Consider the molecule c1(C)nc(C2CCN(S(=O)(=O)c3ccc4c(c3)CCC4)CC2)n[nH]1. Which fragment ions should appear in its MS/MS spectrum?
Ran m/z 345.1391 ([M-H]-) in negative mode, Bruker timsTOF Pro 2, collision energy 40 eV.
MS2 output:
117.0701 : 12 C9H9- / 121.0633 : 6 / 132.0814 : 13 / 133.0659 : 3 / 136.0877 : 57 C7H10N3- / 163.0989 : 4 C8H11N4- /
165.1144 : 27 C8H13N4- / 179.0166 : 6 C9H7O2S- / 181.0327 : 78 C9H9O2S- / 196.0435 : 100 C9H10NO2S- / 345.1396 : 14 C17H21N4O2S-
CCS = 178.8
